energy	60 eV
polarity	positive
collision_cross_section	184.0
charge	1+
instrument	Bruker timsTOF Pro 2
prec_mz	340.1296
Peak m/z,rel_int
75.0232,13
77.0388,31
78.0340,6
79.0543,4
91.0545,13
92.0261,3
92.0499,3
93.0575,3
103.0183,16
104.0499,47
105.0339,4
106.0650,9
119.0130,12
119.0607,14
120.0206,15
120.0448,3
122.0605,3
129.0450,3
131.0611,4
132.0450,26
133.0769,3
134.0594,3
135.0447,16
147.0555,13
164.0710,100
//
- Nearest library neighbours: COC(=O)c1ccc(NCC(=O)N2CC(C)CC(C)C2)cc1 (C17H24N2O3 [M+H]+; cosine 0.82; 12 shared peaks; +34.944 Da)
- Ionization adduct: [M+H]+
- Give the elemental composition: C18H17N3O4
- In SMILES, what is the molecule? COC(=O)c1cccc(NCC(=O)N2CC(=O)Nc3ccccc32)c1
